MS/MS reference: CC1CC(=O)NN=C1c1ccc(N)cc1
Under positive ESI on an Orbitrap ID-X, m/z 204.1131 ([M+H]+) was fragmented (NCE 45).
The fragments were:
**5-30%** 83.060 [C4H7N2+]; 106.065; 118.065; 131.073 [C9H9N+]; 144.081 [C10H10N+]
**above 30% of base peak** 92.050 [C6H6N+]; 94.065 [C6H8N+]; 111.055 [C5H7N2O+]; 119.061 [C7H7N2+]; 120.081; 132.081 [C9H10N+]; 145.076 [C9H9N2+]; 146.097 [C10H12N+]; 159.092 [C10H11N2+]; 188.082 [C10H10N3O+]; 204.114 [C11H14N3O+]
